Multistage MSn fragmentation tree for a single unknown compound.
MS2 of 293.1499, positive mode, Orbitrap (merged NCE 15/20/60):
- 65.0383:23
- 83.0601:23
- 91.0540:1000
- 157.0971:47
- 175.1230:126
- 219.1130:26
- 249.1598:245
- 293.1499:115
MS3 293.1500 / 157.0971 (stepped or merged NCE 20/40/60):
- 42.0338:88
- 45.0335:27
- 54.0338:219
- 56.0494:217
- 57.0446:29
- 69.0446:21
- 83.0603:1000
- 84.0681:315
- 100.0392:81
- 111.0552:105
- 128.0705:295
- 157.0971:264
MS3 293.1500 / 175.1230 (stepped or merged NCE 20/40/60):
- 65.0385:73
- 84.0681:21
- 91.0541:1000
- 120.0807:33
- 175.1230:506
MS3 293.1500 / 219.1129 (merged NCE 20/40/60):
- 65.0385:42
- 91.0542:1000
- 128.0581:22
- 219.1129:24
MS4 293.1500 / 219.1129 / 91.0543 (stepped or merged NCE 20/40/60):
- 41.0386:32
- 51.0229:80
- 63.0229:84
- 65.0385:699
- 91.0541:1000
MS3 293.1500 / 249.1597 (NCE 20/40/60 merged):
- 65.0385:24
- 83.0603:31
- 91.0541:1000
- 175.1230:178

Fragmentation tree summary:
C15H21N2O4+, minus C8H8O2 gives C7H13N2O2+
C15H21N2O4+, minus C4H6O4 gives C11H15N2+
C15H21N2O4+, minus C3H6O2 gives C12H15N2O2+, minus C5H8N2O2 gives C7H7+
C15H21N2O4+, minus CO2 gives C14H21N2O2+
Which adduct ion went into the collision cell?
[M+H]+
Identify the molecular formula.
C15H20N2O4
Q: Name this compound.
1-Benzyl 2-ethyl piperazine-1,2-dicarboxylate
Annotation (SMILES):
CCOC(=O)C1CNCCN1C(=O)OCc1ccccc1
